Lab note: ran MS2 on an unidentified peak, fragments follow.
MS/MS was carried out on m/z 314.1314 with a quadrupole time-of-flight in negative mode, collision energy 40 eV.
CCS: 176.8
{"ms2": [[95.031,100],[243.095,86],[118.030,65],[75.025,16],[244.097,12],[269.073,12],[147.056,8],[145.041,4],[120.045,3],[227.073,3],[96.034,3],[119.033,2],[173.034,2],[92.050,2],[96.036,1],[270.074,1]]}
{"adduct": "[M-H]-", "formula": "C17H18FN3O2", "smiles": "CCNC(=O)NCc1cccc(NC(=O)c2cccc(F)c2)c1"}
